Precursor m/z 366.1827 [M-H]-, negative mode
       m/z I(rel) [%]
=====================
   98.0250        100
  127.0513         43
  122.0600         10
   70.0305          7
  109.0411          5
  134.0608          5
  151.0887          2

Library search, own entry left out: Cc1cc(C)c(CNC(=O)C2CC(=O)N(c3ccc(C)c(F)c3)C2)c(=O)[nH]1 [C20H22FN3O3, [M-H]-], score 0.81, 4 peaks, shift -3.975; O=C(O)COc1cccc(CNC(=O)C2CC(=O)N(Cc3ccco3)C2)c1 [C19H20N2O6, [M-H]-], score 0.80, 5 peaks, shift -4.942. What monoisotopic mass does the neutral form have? 367.1896. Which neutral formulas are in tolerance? C14H25N9OS (-0.8 ppm), C21H25N3O3 (+1.0 ppm), C17H31ClFNO4 (-7.0 ppm), C17H29N5S2 (+9.6 ppm); 48 CHNOPSFCl formulas within 10 ppm. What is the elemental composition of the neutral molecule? C21H25N3O3. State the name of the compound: N-[(4,6-dimethyl-2-oxo-1,2-dihydropyridin-3-yl)methyl]-5-oxo-1-(2-phenylethyl)pyrrolidine-3-carboxamide. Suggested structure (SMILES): C(Cc1ccccc1)N1CC(C(=O)NCc2c(C)cc(C)[nH]c2=O)CC1=O. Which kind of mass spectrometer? Bruker timsTOF Pro 2. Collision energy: 60 eV. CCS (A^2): 189.8.
